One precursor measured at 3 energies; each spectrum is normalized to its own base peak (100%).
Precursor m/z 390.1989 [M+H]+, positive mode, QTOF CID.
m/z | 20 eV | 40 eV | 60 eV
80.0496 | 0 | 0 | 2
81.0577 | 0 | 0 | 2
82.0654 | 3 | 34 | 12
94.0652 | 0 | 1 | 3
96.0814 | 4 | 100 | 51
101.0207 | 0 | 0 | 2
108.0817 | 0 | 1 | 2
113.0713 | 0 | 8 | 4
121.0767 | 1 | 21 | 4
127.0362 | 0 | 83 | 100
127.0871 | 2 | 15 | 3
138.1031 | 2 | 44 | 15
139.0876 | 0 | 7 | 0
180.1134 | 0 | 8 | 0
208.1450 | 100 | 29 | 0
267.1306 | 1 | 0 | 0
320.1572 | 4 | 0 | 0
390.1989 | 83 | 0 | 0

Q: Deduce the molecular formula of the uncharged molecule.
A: C21H25F2N3O2
Q: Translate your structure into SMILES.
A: CC(C)c1nnc(C23CCC2CCN3C(=O)CCCc2c(F)cccc2F)o1
